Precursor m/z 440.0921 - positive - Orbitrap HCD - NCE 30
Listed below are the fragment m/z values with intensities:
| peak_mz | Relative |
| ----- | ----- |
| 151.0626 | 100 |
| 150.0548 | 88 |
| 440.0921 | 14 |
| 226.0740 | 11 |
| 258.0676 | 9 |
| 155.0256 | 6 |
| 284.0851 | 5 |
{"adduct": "[M+H]+", "candidate_formulas": "C17H13F4N7OS (+2.2 ppm), C21H17N3O6S (+2.3 ppm), C13H18F5N3O6S (+2.7 ppm), C15H15F5N5O3P (+3.5 ppm); 139 CHNOPSFCl formulas within 5 ppm", "formula": "C21H17N3O6S", "groups": "lactam; aniline nitrogen; sulfonamide; benzene ring; pyridine", "smiles": "N1(C)C(=O)c2cc(S(=O)(=O)Nc3ccc4c(c3)OCCO4)ccc2Oc2cccnc21"}
